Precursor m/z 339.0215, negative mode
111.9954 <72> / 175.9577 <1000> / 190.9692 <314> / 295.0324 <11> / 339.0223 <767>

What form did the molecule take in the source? [M-H]-
Candidate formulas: C14H13ClN2O4S (+0.9 ppm), C7H19Cl2N4O3PS (-1.4 ppm), C11H14Cl2F4O3 (+9.3 ppm); 131 CHNOPSFCl formulas within 10 ppm
Suggest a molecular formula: C14H13ClN2O4S
Key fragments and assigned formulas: 190.9692 C5H4ClN2O2S-; 175.9577 C5H3ClNO2S-; 111.9954 C5H3ClN-
Structure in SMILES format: O=C(O)C(Cc1ccccc1)NS(=O)(=O)c1cncc(Cl)c1
Title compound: (2R)-2-(5-chloropyridine-3-sulfonamido)-3-phenylpropanoic acid
Instrument: Bruker timsTOF Pro 2
CE: 20 eV
CCS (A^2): 168.6
